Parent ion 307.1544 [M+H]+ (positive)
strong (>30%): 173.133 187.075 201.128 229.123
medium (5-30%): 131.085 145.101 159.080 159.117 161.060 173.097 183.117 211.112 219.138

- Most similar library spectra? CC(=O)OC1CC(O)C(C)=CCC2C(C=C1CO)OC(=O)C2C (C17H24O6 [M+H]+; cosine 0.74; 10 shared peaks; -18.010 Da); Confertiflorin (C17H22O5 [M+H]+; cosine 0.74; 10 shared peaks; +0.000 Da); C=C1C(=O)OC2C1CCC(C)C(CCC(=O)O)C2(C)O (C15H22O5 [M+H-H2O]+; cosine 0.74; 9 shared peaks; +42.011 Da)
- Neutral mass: 306.1467
- Formula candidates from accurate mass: C10H22N6O3S (-0.9 ppm), C17H22O5 (+1.3 ppm), C14H23FO6 (-2.4 ppm), C10H20ClFN8 (-4.0 ppm), C12H23ClN4O3 (+4.1 ppm); 14 CHNOPSFCl formulas within 5 ppm
- Neutral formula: C17H22O5
- Into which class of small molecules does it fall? Lipids and lipid-like molecules > Prenol lipids > Terpene lactones
- Which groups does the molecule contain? ester, lactone, alcohol
- Structure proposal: C=C1CCC(OC(C)=O)C2(C)CC3(O)OC(=O)C(C)=C3CC12
- What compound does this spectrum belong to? (9a-hydroxy-3,8a-dimethyl-5-methylidene-2-oxo-4,4a,6,7,8,9-hexahydrobenzo[f][1]benzofuran-8-yl) acetate
- Name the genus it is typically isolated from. Smyrnium
- Instrument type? Orbitrap ID-X
- Collision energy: NCE 30%
